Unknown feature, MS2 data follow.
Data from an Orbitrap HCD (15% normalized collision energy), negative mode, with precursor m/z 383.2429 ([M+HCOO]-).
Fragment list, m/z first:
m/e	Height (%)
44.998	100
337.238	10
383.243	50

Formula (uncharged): C20H34O4. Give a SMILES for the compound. C1CC(C)(C)C2C(=O)C=C(C)C(CCC(C)(O)C(O)CO)C2(C)C1.
